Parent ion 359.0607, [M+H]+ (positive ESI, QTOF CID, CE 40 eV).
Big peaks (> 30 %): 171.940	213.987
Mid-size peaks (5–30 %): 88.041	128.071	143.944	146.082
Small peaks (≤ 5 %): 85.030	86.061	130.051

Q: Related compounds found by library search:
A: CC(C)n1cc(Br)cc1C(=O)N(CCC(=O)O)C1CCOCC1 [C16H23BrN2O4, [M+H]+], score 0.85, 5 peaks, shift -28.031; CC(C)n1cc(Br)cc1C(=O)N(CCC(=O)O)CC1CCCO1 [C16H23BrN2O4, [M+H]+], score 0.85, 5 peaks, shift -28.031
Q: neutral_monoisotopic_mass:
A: 358.0528
Q: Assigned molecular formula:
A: C14H19BrN2O4
Q: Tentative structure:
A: C(C(=O)O)C1CN(C(=O)c2cc(Br)cn2C(C)C)CCO1
